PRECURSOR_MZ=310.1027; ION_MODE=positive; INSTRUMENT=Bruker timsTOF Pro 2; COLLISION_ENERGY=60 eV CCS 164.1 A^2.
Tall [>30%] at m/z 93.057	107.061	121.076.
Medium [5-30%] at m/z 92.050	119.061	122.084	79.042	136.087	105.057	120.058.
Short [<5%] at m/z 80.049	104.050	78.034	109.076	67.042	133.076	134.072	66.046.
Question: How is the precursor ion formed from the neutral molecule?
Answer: [M+H]+
Question: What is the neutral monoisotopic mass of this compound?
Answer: 309.0947
Question: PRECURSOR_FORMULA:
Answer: C14H17FN3O2S+
Question: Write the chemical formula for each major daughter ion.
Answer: 122.084 C7H10N2+; 121.076 C7H9N2+; 119.061 C7H7N2+; 107.061 C6H7N2+; 92.050 C6H6N+
Question: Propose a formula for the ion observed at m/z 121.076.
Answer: C7H9N2+
Question: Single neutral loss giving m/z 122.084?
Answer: C7H7FNO2S
Question: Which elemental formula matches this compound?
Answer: C14H16FN3O2S
Question: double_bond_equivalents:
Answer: 8
Question: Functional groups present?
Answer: aniline nitrogen, sulfonamide, benzene ring, pyridine, aryl fluoride
Question: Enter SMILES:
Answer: c1(N(C)S(=O)(=O)c2ccc(F)cc2)cccnc1N(C)C
